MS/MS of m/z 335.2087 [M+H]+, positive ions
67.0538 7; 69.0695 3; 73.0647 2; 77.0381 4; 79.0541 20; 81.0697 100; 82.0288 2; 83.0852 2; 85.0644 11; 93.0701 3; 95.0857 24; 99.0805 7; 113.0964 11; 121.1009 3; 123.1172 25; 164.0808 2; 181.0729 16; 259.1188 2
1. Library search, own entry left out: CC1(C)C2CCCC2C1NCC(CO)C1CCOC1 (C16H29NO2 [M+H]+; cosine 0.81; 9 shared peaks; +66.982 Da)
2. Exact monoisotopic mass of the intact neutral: 334.2005
3. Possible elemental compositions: C17H26N4O3 (+2.8 ppm), C15H23FN8 (-4.6 ppm), C14H30N4O3S (-7.3 ppm); 19 CHNOPSFCl formulas within 10 ppm
4. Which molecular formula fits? C17H26N4O3
5. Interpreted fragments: 181.0729 C7H9N4O2+; 123.1172 C9H15+; 113.0964 C7H13O+; 95.0857 C7H11+; 85.0644 C5H9O+; 81.0697 C6H9+; 79.0541 C6H7+; 67.0538 C5H7+
6. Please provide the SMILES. CCC1(CC)C(Nc2c(C#N)c(=O)n(C)c(=O)n2C)C(C)C1OC
7. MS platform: Bruker timsTOF Pro 2
8. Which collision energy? 40 eV
9. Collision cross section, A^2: 181.0
